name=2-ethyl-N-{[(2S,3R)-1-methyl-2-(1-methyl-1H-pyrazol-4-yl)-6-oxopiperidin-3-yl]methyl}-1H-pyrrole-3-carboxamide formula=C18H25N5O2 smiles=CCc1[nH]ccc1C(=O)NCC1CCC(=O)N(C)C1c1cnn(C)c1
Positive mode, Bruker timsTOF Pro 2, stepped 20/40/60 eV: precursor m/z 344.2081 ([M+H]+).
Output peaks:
94.0661/10 "C6H8N+"
106.0658/4 "C7H8N+"
107.0373/4
121.0769/22 "C7H9N2+"
122.0613/67 "C7H8NO+"
133.0769/68 "C8H9N2+"
147.0925/7 "C9H11N2+"
149.1080/6 "C9H13N2+"
163.0874/8 "C9H11N2O+"
175.0872/13 "C10H11N2O+"
194.1293/74 "C10H16N3O+"
206.1293/100 "C11H16N3O+"
